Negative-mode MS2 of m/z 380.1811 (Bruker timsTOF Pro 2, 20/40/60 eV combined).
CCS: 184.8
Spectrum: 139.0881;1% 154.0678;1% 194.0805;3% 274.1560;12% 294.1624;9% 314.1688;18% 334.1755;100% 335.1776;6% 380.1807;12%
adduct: [M+HCOO]-
formula: C15H24F3N3O2
smiles: N1(CC(N)=O)CCCC(NC(=O)C2CCCC(C(F)(F)F)C2)C1
name: N-[1-(carbamoylmethyl)piperidin-3-yl]-3-(trifluoromethyl)cyclohexane-1-carboxamide
